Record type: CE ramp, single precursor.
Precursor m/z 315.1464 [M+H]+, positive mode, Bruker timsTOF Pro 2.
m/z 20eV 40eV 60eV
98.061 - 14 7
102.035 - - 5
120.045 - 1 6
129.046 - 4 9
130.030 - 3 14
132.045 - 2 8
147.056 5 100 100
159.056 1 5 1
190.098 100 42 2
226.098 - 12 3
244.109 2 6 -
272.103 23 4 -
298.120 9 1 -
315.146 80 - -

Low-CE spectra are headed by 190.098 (C10H12N3O+); high-CE spectra are headed by 147.056 (C8H7N2O+).
FRAGMENTS	272.103 C14H14N3O3+, 226.098 C13H12N3O+, 190.098 C10H12N3O+, 147.056 C8H7N2O+, 130.030 C8H4NO+, 98.061 C5H8NO+
FORMULA	C16H18N4O3
SMILES	CN1CC(C(=O)N(C)Cc2nc3ccccc3c(=O)[nH]2)CC1=O
NAME	N,1-dimethyl-5-oxo-N-[(4-oxo-3,4-dihydroquinazolin-2-yl)methyl]pyrrolidine-3-carboxamide
